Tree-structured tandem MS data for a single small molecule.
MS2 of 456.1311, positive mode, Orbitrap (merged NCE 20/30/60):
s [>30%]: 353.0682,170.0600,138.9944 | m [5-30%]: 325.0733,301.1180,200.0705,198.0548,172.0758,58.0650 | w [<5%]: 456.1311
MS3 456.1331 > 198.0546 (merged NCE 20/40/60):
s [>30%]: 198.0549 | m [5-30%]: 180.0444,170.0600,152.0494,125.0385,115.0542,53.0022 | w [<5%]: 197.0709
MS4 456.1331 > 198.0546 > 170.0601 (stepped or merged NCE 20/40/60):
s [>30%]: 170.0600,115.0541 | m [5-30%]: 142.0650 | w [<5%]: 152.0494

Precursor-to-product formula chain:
C23H23ClN3O5+ -(C11H15ClN2O3)-> C12H8NO2+ -(CO)-> C11H8NO+
Q: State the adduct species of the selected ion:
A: [M+H]+
Q: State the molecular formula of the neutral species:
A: C23H22ClN3O5
Q: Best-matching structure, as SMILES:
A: CCC(NC(=O)C(Cc1cc(=O)[nH]c2ccccc12)NC(=O)c1ccc(Cl)cc1)C(=O)O
